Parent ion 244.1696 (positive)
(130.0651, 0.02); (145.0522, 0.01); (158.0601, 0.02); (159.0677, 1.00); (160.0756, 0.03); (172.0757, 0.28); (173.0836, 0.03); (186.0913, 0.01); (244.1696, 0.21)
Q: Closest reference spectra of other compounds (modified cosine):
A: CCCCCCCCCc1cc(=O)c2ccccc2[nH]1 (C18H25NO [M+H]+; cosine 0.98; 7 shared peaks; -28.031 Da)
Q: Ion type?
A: [M+H]+
Q: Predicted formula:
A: C16H21NO
Q: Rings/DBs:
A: 7
Q: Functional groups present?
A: benzene ring; pyridine
Q: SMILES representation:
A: CCCCCCCc1cc(=O)c2ccccc2[nH]1
Q: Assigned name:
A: 2-heptylquinolin-4(1H)-one
Q: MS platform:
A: Orbitrap ID-X
Q: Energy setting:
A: NCE 60%
